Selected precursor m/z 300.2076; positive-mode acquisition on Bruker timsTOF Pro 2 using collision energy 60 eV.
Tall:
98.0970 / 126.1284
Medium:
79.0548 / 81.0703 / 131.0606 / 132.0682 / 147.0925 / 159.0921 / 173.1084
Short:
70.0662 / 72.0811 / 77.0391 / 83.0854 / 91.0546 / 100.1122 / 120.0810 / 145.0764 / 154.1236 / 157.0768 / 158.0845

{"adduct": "[M+H]+", "precursor_ion": "C18H26N3O+", "fragments": "173.1084 C11H13N2+, 147.0925 C9H11N2+, 132.0682 C8H8N2+, 126.1284 C8H16N+, 98.0970 C6H12N+", "formula": "C18H25N3O", "rdbe": "8", "smiles": "Cc1cc2ncn(C(C)C(=O)N3CCCCCC3)c2cc1C"}
